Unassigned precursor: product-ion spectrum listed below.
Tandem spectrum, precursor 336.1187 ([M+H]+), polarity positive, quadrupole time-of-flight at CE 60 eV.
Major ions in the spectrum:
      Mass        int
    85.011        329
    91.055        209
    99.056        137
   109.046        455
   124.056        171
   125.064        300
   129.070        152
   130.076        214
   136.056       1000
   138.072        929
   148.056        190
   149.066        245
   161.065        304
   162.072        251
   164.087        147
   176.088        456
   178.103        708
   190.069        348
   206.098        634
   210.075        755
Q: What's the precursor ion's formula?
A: C16H19FN3O2S+
Q: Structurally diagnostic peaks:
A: 109.046 = fluorobenzyl
Q: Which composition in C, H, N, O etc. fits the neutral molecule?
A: C16H18FN3O2S
Q: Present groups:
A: lactam, thioether, benzene ring, aryl fluoride
Q: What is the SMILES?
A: Cc1ccc(F)c(N2CCCC(SCc3noc(C)n3)C2=O)c1
